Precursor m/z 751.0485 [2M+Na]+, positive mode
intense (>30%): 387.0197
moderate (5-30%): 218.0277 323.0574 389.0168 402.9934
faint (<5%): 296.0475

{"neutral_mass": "364.0300", "formula": "C14H12N4O4S2", "smiles": "Cn1ncnc1S(=O)(=O)Cc1csc(-c2ccc3c(c2)OCO3)n1", "instrument": "Bruker timsTOF Pro 2", "collision_energy": "stepped 20/40/60 eV", "ccs": "235.2"}
